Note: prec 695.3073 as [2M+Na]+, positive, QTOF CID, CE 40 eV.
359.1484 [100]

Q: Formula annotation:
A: C19H20N4O2
